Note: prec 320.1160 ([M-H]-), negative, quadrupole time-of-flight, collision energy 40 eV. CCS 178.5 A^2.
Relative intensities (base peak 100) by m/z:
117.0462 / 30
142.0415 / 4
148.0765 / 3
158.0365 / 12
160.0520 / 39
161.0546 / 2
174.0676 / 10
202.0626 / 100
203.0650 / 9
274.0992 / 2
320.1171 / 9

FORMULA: C17H15N5O2
SMILES: Cc1ccc(-c2n[nH]c(NC(=O)c3cccc4cn[nH]c34)c2C)o1
